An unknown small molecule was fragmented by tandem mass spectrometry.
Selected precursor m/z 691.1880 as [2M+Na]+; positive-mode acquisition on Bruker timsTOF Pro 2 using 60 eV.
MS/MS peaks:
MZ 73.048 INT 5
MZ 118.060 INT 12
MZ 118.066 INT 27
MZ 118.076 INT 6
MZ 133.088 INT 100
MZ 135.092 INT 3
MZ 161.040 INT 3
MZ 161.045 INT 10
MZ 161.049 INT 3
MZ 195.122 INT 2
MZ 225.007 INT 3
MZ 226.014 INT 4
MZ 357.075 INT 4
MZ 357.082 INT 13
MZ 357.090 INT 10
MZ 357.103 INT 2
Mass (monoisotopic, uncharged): 334.0987
Predicted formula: C16H18N2O4S
Rings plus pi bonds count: 9
What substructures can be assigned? ester; methoxy; aniline nitrogen; sulfonamide; benzene ring
Elucidated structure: C1(C)Cc2ccccc2N1S(=O)(=O)c1cc(C(=O)OC)n(C)c1
Identity: methyl 1-methyl-4-[(2-methyl-2,3-dihydro-1H-indol-1-yl)sulfonyl]-1H-pyrrole-2-carboxylate
